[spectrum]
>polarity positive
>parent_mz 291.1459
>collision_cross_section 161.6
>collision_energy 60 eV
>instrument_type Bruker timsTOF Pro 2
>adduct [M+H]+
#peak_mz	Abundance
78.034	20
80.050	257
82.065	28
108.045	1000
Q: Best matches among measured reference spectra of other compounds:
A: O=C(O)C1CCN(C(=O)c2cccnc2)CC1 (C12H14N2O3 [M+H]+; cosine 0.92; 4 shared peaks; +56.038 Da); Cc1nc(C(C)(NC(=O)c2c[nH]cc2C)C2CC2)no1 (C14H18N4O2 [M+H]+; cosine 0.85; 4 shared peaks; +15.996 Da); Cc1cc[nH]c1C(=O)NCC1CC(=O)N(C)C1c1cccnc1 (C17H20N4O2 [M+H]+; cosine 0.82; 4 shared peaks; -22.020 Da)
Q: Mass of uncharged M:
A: 290.1379
Q: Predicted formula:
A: C14H18N4O3
Q: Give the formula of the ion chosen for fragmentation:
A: C14H19N4O3+
Q: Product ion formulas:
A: 108.045 C6H6NO+; 80.050 C5H6N+
Q: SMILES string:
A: Cc1c[nH]cc1C(=O)NC1COCC1Oc1cnn(C)c1
